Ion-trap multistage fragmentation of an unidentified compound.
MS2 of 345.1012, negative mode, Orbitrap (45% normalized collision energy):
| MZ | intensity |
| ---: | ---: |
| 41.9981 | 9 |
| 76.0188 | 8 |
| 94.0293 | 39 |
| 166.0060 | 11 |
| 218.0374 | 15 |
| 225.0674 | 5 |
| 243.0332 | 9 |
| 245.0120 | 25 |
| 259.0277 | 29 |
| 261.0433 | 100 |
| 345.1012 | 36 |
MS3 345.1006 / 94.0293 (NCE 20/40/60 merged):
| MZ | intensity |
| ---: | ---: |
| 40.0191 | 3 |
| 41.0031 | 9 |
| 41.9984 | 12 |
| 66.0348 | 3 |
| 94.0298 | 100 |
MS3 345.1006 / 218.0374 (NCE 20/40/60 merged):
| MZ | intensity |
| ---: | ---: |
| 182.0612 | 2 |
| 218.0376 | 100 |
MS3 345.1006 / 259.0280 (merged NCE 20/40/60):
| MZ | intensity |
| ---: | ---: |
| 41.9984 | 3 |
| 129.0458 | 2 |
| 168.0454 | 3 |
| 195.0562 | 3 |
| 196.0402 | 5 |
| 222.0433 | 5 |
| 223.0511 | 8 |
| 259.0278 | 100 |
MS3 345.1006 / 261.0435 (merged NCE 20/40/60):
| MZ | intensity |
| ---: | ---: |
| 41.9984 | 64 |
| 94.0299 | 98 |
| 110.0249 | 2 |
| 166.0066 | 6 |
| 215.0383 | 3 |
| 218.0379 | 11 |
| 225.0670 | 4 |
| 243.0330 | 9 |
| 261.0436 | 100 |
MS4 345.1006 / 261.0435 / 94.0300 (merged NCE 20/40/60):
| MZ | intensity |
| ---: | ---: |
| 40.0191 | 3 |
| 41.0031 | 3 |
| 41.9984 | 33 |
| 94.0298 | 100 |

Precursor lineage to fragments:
C18H18ClN2O3-, minus C13H14ClNO2 gives C5H4NO-
C18H18ClN2O3-, minus C5H10O gives C13H8ClN2O2-
C18H18ClN2O3-, minus C5H8O gives C13H10ClN2O2-, minus C8H6ClNO gives C5H4NO-
PRECURSOR_TYPE: [M-H]-. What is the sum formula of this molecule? C18H19ClN2O3. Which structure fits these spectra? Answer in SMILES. Cc1ccc(Cl)cc1NC(=O)c1ccc(OC2CCOCC2)nc1.
